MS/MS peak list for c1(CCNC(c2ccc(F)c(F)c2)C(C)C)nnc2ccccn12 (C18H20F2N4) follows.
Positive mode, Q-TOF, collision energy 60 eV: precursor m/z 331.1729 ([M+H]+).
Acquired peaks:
(93.045,23%), (94.053,21%), (101.020,6%), (107.029,4%), (127.036,100%), (134.072,14%), (146.072,13%)
Collision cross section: 178.3
